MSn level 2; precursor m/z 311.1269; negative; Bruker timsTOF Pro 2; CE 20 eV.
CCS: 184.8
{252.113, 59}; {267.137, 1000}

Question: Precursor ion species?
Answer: [M-H]-
Question: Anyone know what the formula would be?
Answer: C15H16N6O2
Question: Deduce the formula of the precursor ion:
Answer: C15H15N6O2-
Question: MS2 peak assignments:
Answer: 267.137 C14H15N6-
Question: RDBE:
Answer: 11
Question: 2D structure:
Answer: CCn1nncc1C=Cc1cc(C(=O)O)c2c(C)nn(C)c2n1
